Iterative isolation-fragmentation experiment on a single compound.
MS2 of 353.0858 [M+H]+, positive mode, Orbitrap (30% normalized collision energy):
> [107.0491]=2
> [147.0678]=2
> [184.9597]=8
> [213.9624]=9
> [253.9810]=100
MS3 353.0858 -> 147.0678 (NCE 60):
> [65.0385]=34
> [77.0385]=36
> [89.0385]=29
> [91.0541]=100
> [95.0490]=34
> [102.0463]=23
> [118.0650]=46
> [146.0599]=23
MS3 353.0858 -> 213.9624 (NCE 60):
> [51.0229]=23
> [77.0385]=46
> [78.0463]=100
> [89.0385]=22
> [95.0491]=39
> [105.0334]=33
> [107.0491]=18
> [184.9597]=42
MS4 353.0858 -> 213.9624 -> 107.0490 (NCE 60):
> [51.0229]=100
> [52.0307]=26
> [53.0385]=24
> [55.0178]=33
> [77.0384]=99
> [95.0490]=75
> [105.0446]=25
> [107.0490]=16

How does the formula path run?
C16H22BrN2O2+ -(C7H13BrNO)-> C9H9NO+
C16H22BrN2O2+ -(C8H15N2)-> C8H7BrO2+
{"formula": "C16H21BrN2O2", "smiles": "COc1cc(CNC2CCCCC2)cc(Br)c1OCC#N", "name": "{2-bromo-4-[(cyclohexylamino)methyl]-6-methoxyphenoxy}acetonitrile"}
